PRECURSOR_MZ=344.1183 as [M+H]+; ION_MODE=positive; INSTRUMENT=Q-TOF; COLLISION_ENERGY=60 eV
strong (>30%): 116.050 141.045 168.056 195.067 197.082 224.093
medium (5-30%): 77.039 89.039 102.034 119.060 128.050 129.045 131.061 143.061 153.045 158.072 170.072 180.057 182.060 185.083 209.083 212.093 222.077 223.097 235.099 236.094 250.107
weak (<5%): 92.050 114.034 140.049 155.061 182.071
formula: C16H17N5O2S
smiles: O=S1(=O)CC(CCNc2ncnc3c2cnn3-c2ccccc2)C1
name: 3-[2-({1-phenyl-1H-pyrazolo[3,4-d]pyrimidin-4-yl}amino)ethyl]-1lambda6-thietane-1,1-dione
